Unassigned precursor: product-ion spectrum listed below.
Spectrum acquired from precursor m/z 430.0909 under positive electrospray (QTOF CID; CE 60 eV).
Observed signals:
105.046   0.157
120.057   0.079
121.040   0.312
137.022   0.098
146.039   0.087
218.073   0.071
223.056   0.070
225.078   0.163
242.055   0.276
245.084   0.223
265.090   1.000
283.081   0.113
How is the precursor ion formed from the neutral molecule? [M+H]+. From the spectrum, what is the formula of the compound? C15H14F3N7O3S. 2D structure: Cn1nncc1S(=O)(=O)N1CCC(c2nc(-c3cccnc3)no2)(C(F)(F)F)C1.
